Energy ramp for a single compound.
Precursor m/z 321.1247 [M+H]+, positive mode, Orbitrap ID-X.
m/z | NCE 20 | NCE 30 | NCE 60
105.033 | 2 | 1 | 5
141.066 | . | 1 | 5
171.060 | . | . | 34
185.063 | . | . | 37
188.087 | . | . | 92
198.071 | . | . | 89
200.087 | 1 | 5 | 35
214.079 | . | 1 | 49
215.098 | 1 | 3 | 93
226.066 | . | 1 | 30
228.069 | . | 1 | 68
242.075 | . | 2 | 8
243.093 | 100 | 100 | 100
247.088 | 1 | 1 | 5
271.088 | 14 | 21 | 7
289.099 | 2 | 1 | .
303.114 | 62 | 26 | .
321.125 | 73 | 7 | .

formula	C16H17FN2O4
class	Halobenzenes
smiles	COC(=O)C1C(c2cccc(F)c2)c2c([nH][nH]c2=O)CC1(C)O
